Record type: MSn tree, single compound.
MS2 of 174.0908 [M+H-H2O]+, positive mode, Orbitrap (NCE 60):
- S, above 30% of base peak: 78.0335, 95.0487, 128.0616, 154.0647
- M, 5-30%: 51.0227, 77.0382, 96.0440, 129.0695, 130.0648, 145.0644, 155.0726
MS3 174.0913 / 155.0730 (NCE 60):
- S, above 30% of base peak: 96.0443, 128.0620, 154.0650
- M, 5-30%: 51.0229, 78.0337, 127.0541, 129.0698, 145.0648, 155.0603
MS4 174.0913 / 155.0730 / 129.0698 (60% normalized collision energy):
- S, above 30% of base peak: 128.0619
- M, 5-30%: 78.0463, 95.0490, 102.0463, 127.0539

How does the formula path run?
C11H12NO+, minus H3O gives C11H9N+, minus CN gives C10H9+
FORMULA: C11H13NO2
SMILES: N1(c2ccccc2C(=O)O)CCCC1
